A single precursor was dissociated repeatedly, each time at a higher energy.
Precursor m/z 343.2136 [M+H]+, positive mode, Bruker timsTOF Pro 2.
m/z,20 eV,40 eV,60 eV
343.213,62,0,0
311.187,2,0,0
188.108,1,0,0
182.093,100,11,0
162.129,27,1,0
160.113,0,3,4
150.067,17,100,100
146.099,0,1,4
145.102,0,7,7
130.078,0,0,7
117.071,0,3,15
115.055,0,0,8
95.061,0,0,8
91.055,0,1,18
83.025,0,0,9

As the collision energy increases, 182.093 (C8H12N3O2+) gives way to 150.067 (C7H8N3O+) as the dominant ion.
Question: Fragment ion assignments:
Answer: 182.093 C8H12N3O2+, 162.129 C11H16N+, 150.067 C7H8N3O+, 117.071 C9H9+, 91.055 C7H7+
Question: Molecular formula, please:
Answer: C19H26N4O2
Question: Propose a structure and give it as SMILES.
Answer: COCCc1cc(NC(=O)N2CCC(c3ccccc3)C2C)n(C)n1
